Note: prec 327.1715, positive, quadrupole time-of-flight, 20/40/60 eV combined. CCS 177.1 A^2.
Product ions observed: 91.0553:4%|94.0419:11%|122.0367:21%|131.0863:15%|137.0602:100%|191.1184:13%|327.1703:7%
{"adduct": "[M+H]+", "formula": "C19H22N2O3", "smiles": "COc1cc(CNC(=O)NC2(C)Cc3ccccc3C2)ccc1O", "name": "1-[(4-hydroxy-3-methoxyphenyl)methyl]-3-(2-methyl-2,3-dihydro-1H-inden-2-yl)urea"}
